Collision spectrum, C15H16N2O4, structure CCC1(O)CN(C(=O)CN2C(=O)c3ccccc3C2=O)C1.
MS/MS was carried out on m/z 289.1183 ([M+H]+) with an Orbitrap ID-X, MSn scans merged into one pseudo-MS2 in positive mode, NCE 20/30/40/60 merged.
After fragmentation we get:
160.039 100
95.049 30
133.028 25
289.119 23
105.033 19
102.091 16
51.023 15
77.039 15
84.081 15
105.045 5
104.026 4
130.029 4
104.049 3
53.039 3
42.034 3
66.046 3
